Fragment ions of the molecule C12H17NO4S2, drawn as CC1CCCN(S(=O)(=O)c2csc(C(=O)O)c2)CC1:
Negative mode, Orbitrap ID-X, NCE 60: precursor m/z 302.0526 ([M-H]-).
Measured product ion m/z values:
Large (above 30% of base peak)	82.996 [C4H3S-],146.957 [C4H3O2S2-]
Medium (5-30%)	56.980,63.962 [O2S-],64.970 [HO2S-]
Small (below 5%)	80.980 [C4HS-],81.988 [C4H2S-],176.074 [C7H14NO2S-]
